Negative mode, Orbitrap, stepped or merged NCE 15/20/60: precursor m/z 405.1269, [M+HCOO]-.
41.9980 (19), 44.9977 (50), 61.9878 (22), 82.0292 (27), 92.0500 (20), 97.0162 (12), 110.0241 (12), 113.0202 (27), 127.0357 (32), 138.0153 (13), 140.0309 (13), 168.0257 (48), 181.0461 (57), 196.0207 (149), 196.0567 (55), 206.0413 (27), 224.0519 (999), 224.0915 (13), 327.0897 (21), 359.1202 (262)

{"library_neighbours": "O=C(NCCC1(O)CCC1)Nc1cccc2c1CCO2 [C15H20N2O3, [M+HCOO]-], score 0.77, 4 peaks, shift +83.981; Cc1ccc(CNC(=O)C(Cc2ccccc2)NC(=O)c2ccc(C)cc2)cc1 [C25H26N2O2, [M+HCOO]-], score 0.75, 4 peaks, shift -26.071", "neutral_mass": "360.1285", "formula": "C19H18F2N2O3", "precursor_ion": "C20H19F2N2O5-", "fragments": "359.1202 C19H17F2N2O3-", "neutral_losses": "CH2O2 (formic acid from the adduct) to 359.1202", "groups": "amide; lactam; methoxy; benzene ring; aryl fluoride", "smiles": "COc1ccc(N2CC(C(=O)NCc3cc(F)cc(F)c3)CC2=O)cc1", "name": "N-[(3,5-difluorophenyl)methyl]-1-(4-methoxyphenyl)-5-oxopyrrolidine-3-carboxamide"}
